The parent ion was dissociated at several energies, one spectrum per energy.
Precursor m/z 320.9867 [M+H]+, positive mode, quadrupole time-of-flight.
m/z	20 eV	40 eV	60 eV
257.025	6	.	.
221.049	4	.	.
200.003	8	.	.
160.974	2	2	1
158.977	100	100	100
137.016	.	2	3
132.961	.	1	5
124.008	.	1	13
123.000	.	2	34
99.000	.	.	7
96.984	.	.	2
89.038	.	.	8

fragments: 158.977 C7H5Cl2+; 123.000 C7H4Cl+
formula: C11H10Cl2N2O3S
smiles: Cc1noc(CS(=O)(=O)Cc2c(Cl)cccc2Cl)n1
name: 5-{[(2,6-dichlorophenyl)methanesulfonyl]methyl}-3-methyl-1,2,4-oxadiazole
